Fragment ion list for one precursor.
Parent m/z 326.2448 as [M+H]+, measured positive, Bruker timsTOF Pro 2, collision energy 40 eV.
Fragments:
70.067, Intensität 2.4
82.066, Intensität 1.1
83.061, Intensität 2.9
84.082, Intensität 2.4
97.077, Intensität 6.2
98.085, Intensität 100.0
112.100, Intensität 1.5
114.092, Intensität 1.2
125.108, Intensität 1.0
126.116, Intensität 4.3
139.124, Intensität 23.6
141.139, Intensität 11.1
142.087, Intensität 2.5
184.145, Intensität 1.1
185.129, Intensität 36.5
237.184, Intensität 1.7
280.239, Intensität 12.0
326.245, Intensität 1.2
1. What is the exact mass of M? 325.2365
2. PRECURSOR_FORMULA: C17H32N3O3+
3. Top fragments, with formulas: 280.239 C16H30N3O+; 185.129 C9H17N2O2+; 141.139 C8H17N2+; 139.124 C8H15N2+; 126.116 C7H14N2+; 98.085 C5H10N2+; 97.077 C5H9N2+
4. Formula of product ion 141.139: C8H17N2+
5. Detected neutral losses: CH2O2 (formic acid (or H2O + CO)) to 280.239
6. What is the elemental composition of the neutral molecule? C17H31N3O3
7. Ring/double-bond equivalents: 4
8. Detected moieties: carboxylic acid, amide, tertiary amine, piperazine
9. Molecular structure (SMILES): CCC(C(=O)O)N1CCN(CC(=O)NC2CCCC(C)C2)CC1
